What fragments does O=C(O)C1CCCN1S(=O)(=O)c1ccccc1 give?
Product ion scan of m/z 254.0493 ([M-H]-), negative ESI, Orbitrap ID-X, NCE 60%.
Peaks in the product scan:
strong (>30%): 63.9619 [O2S-] 141.0010 [C6H5O2S-]
medium (5-30%): 93.0341
